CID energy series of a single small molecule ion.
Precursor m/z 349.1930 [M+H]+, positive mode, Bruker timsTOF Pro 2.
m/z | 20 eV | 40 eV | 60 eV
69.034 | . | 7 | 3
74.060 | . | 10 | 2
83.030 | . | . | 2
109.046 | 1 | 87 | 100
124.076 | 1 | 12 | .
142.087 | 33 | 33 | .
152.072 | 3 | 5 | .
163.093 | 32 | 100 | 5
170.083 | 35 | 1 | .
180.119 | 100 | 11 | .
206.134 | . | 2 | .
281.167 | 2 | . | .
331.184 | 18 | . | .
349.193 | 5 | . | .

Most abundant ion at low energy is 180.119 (C11H15FN+); at high energy it is 109.046 (C7H6F+).
{"formula": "C19H25FN2O3", "smiles": "CC(O)C(NC(=O)C1CC1)C(=O)NC1CCCC1c1ccc(F)cc1", "name": "2-(cyclopropylformamido)-N-[2-(4-fluorophenyl)cyclopentyl]-3-hydroxybutanamide"}
